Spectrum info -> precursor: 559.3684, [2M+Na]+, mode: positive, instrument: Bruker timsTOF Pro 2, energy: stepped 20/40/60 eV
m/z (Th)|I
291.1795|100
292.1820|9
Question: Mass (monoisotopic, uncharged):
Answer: 268.1899
Question: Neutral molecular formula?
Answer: C13H24N4O2
Question: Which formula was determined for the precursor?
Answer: C26H48N8NaO4+
